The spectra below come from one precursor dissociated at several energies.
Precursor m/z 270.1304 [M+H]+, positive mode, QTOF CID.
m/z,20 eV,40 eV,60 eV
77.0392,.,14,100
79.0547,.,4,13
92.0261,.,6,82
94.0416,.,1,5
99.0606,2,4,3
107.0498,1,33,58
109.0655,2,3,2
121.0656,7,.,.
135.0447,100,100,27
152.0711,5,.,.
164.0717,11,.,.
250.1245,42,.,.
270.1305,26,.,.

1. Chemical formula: C14H17F2NO2
2. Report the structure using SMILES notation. COc1cccc(C(=O)NCC2CCCC2(F)F)c1
